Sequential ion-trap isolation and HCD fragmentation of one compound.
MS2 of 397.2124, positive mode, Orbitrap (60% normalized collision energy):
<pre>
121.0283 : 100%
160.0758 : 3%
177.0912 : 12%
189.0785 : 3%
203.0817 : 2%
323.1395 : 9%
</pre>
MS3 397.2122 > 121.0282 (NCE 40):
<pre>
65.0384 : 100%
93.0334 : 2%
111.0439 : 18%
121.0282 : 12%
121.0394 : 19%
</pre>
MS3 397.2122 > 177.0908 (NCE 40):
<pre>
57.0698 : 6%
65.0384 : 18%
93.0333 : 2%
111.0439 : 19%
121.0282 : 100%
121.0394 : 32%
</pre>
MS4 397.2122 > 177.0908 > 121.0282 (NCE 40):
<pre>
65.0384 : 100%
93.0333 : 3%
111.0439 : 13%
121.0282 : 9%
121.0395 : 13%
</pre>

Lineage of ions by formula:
C23H29N2O4+ -(C16H24N2O2)-> C7H5O2+
C23H29N2O4+ -(C12H16N2O2)-> C11H13O2+ -(C4H8)-> C7H5O2+
Ion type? [M+H]+
Based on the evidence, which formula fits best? C23H28N2O4
What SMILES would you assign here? CCCCOc1ccc(C(=O)Nc2ccc(OC)c(N3CCCCC3=O)c2)cc1
